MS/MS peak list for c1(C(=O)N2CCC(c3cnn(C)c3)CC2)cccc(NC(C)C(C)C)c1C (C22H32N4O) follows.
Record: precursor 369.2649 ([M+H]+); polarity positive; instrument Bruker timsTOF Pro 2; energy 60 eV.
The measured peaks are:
#1 106.0658	1.00 = C7H8N+
#2 95.0611	0.98 = C5H7N2+
#3 134.0609	0.33 = C8H8NO+
#4 79.0553	0.30
#5 77.0397	0.21 = C6H5+
#6 107.0612	0.18 = C6H7N2+
#7 121.0770	0.17 = C7H9N2+
#8 149.1082	0.13 = C9H13N2+
#9 164.0832	0.13 = C8H10N3O+
#10 118.0657	0.13 = C8H8N+
#11 146.0971	0.12 = C10H12N+
#12 91.0548	0.12 = C7H7+
#13 108.0814	0.11 = C7H10N+
#14 132.0817	0.11 = C9H10N+
#15 94.0657	0.10 = C6H8N+
#16 135.0928	0.10 = C8H11N2+
CCS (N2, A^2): 203.7
